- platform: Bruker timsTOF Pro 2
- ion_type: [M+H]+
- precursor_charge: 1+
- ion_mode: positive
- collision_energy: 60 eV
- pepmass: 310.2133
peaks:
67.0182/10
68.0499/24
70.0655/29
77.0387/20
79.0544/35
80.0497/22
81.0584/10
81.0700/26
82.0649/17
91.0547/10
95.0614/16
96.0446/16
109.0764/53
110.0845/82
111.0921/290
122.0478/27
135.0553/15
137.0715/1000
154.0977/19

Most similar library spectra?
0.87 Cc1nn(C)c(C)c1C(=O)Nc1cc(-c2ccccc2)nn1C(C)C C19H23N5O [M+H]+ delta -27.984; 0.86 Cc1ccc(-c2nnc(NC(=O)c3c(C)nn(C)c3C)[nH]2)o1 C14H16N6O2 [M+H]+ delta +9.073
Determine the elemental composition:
C16H27N3O3
Annotation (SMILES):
CCOC1CC(O)(CNC(=O)c2c(C)nn(C)c2C)C1(C)C
